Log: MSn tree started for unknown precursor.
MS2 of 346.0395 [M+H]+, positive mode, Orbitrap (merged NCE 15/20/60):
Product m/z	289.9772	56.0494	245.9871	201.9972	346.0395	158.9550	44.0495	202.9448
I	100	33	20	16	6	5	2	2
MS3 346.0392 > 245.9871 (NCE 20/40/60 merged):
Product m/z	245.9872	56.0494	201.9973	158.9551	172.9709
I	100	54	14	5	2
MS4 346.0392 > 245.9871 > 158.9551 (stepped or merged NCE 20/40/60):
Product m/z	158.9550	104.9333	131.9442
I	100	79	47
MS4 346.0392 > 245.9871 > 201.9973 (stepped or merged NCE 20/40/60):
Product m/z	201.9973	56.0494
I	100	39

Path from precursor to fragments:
C12H17BrN3O4+ -(C5H8O2)-> C7H9BrN3O2+ -(C3H5NO2)-> C4H4BrN2+
C12H17BrN3O4+ -(C5H8O2)-> C7H9BrN3O2+ -(CO2)-> C6H9BrN3+
What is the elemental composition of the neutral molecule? C12H16BrN3O4. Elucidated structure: CC(C)(C)OC(=O)N1CCn2c(nc(Br)c2C(=O)O)C1. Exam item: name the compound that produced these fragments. 2-bromo-7-(tert-butoxycarbonyl)-5,6,7,8-tetrahydroimidazo[1,2-a]pyrazine-3-carboxylic acid.
